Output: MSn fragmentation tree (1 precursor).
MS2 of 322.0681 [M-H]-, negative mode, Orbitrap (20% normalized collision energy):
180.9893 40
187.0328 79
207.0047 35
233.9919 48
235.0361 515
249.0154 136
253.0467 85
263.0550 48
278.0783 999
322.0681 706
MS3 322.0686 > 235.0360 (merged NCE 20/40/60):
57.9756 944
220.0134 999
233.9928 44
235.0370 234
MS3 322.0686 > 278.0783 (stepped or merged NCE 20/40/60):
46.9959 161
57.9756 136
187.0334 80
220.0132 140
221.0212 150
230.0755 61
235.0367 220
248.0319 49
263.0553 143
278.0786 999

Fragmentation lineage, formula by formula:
C14H16N3O2S2- -(C3H5NO2)-> C11H11N2S2-
C14H16N3O2S2- -(CO2)-> C13H16N3S2-
Anyone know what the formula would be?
C14H17N3O2S2
SMILES:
CSc1nc(N(C)CC(=O)O)c2c3c(sc2n1)CCCC3
